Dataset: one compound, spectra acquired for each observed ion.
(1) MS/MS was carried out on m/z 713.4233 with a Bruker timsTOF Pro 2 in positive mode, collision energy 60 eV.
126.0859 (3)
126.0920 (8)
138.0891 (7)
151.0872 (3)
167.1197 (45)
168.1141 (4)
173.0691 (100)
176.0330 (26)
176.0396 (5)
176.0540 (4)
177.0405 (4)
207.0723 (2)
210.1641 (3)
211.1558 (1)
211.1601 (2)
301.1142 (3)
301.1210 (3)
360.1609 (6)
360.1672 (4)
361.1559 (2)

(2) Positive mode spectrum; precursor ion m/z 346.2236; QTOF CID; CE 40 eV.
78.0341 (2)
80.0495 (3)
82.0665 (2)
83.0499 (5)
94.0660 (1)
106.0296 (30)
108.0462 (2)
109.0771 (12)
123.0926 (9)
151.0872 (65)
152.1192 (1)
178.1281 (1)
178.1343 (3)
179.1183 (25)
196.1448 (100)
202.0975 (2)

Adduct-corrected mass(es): 345.2170 from 713.4233 as [2M+Na]+; 345.2163 from 346.2236 as [M+H]+.
1. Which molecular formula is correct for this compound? C18H27N5O2
2. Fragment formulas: from the [M+H]+ precursor, 196.1448 C10H18N3O+; 179.1183 C10H15N2O+; 151.0872 C8H11N2O+; 109.0771 C6H9N2+; 106.0296 C6H4NO+
3. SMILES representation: CCn1cc(C2OCCCC2NCc2ccc(C(=O)N(C)C)[nH]2)cn1
